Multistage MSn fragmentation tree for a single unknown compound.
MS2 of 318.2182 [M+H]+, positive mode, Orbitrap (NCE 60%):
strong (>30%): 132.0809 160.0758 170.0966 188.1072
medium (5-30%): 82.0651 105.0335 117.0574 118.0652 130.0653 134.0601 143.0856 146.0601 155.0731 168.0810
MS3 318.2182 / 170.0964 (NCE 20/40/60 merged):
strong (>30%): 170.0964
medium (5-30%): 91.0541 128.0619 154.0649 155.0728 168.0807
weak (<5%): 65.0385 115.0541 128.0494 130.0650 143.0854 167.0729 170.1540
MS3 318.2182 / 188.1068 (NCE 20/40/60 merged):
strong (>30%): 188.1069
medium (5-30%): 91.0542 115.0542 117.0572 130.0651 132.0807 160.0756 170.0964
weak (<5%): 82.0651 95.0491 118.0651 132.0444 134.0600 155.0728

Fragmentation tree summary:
C18H28N3O2+, minus C6H16N2O2 gives C12H12N+
C18H28N3O2+, minus C6H14N2O gives C12H14NO+
Proposed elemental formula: C18H27N3O2. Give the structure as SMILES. C1C(CNC(=O)c2ccccc2N2CCCCC2)OCCN1C.
